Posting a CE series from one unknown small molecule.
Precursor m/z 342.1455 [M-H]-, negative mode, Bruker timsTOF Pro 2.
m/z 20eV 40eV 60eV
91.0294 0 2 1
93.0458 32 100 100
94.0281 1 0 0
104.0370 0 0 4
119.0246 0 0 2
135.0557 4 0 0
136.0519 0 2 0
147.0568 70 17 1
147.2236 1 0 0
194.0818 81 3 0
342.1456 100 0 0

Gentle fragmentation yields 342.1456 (C18H20N3O4-) as the main ion, while stronger fragmentation makes 93.0458 (C5H5N2-) the main ion.
fragments: 194.0818 C10H12NO3-, 147.0568 C8H7N2O-, 93.0458 C5H5N2-
formula: C18H21N3O4
smiles: COc1cc(C(=O)NCCC(=O)Nc2ccccn2)cc(OC)c1C
